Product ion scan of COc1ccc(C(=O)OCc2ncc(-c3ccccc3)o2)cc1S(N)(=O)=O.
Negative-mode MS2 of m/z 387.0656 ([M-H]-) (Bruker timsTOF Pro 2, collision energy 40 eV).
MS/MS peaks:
- [355.0415, 0.07] "C17H11N2O5S-"
- [242.0130, 0.44] "C9H8NO5S-"
- [230.0137, 0.10] "C8H8NO5S-"
- [209.9866, 0.22] "C8H4NO4S-"
- [186.0236, 0.54] "C7H8NO3S-"
- [185.0171, 0.06]
- [185.0134, 0.18]
- [184.0094, 0.10] "C7H6NO3S-"
- [184.0045, 0.07]
- [181.9911, 0.08] "C7H4NO3S-"
- [156.0102, 0.04]
- [152.9886, 1.00]
- [150.0234, 0.10]
- [150.0197, 0.15]
- [144.0452, 0.57] "C9H6NO-"
- [135.0353, 0.04]
- [106.0300, 0.28]
- [102.0355, 0.19]
- [79.9817, 0.32] "H2NO2S-"
- [77.9655, 0.44] "NO2S-"
Ion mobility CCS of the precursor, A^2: 188.3
